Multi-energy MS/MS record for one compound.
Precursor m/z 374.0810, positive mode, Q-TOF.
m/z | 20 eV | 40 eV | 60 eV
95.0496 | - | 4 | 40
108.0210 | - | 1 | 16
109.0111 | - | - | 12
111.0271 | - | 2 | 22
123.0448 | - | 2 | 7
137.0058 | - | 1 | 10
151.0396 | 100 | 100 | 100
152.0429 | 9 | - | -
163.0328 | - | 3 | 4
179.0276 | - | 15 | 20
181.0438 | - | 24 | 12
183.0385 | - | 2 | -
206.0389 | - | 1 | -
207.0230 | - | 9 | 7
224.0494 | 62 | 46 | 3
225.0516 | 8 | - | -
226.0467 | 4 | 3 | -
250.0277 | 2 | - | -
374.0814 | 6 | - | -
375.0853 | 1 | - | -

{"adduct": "[M+H]+", "fragments": "181.0438 C8H9N2OS+, 179.0276 C8H7N2OS+, 151.0396 C8H7O3+, 95.0496 C6H7O+", "formula": "C17H15N3O5S", "smiles": "COc1ccc(C(=O)Nc2nc(-c3cc(C(N)=O)oc3C)cs2)c(O)c1"}
